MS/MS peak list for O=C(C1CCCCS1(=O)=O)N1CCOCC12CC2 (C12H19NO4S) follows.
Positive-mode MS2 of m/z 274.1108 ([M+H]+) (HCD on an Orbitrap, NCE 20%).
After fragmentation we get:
above 30% of base peak: 114.0913 [C6H12NO+] 204.0690 [C8H14NO3S+] 274.1110 [C12H20NO4S+]. 5-30%: 96.0807 [C6H10N+] 179.0373 205.0529 [C8H13O4S+].
